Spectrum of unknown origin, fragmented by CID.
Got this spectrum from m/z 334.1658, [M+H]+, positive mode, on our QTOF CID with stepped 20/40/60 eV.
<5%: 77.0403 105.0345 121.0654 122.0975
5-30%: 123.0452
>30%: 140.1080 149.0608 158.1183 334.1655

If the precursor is [M+H]+, then M = 334.1658 - 1.0073 = 333.1585 Da.
Mass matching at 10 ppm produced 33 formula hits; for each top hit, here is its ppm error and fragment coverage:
C18H23NO5 +2.7 ppm, 98%
C16H20FN5O2 -4.7 ppm, 100%
C12H24N5O4P +5.8 ppm, 100%
Equal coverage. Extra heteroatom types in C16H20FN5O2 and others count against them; C18H23NO5 stands (+2.7 ppm, RDBE 8).
Proposed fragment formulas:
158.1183 C8H16NO2+, loss of C10H8O3
149.0608 C9H9O2+, loss of C9H15NO3
140.1080 C8H14NO+, loss of C10H10O4
123.0452 C7H7O2+, loss of C11H17NO3
121.0654 C8H9O+, loss of C10H15NO4
105.0345 C7H5O+, loss of C11H19NO4
77.0403 C6H5+, loss of C12H19NO5; phenyl
Assign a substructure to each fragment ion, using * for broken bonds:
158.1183 *N1CCCCC1CCC(=O)O
149.0608 *Cc1ccc2c(c1)OCCO2
Identified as 3-{1-[2-(2,3-dihydro-1,4-benzodioxin-6-yl)acetyl]piperidin-2-yl}propanoic acid (C18H23NO5); SMILES: c1c(CC(=O)N2CCCCC2CCC(=O)O)ccc2c1OCCO2
